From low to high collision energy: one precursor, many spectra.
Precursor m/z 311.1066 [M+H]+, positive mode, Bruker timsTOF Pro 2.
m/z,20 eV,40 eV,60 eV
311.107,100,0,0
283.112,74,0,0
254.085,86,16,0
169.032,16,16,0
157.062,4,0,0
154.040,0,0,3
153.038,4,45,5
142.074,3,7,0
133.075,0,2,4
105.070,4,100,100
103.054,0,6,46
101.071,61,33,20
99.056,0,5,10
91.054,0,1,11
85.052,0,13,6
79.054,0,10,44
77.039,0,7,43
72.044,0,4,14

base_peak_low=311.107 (C14H19N2O4S+); base_peak_high=105.070 (C8H9+)
Major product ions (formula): 283.112 C13H19N2O3S+; 254.085 C12H16NO3S+; 169.032 C8H9O2S+; 153.038 C8H9OS+; 105.070 C8H9+; 103.054 C8H7+; 101.071 C4H9N2O+; 99.056 C4H7N2O+. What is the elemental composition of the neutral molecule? C14H18N2O4S. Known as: 4-[2-(3,4-dimethylbenzenesulfonyl)acetyl]piperazin-2-one. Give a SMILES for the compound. c1(S(=O)(=O)CC(=O)N2CCNC(=O)C2)ccc(C)c(C)c1.
